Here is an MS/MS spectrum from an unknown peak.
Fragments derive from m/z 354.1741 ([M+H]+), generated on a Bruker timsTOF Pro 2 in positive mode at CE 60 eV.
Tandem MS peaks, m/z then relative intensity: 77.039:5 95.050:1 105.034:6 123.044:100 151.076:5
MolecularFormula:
C18H27NO4S
Any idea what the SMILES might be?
CCOc1ccc(CN2CCC3CCC(C2)S3(=O)=O)cc1OCC
